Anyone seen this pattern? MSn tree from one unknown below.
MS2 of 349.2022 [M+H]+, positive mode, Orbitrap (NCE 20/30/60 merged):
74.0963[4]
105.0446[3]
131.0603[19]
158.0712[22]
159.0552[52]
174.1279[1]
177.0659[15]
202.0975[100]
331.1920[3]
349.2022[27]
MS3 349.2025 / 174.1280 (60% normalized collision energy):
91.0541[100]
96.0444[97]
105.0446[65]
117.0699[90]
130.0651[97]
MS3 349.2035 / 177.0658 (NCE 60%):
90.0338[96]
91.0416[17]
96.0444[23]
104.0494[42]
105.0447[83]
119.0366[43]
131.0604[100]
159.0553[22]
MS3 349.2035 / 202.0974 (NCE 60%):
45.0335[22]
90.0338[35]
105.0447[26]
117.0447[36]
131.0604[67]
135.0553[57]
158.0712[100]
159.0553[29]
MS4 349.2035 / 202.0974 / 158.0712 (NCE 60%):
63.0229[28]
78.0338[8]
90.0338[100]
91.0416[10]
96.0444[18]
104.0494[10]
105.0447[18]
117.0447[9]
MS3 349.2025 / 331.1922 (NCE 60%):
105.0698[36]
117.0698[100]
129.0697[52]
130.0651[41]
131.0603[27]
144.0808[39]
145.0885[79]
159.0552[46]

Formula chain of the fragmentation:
C21H25N4O+, minus C9H9N3O gives C12H16N+
C21H25N4O+, minus C10H13N gives C11H12N3O+, minus C2H4O gives C9H8N3+
C21H25N4O+, minus H2O gives C21H23N4+
Formula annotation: C21H24N4O. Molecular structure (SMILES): CCc1ccc(C2CNCCN2C(=O)c2nc(C)n3ccccc23)cc1. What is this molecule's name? 2-(4-ethylphenyl)-1-{3-methylimidazo[1,5-a]pyridine-1-carbonyl}piperazine.
